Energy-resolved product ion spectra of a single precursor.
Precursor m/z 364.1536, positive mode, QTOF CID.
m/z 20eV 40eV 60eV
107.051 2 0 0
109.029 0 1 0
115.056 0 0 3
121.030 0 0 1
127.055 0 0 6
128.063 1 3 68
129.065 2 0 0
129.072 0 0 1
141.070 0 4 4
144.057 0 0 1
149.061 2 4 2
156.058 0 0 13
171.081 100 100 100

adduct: [M+H]+
fragments: 171.081 C12H11O+, 156.058 C11H8O+, 128.063 C10H8+
formula: C22H21NO4
smiles: COc1ccc2cc(CNC(=O)C3Oc4ccccc4OC3C)ccc2c1
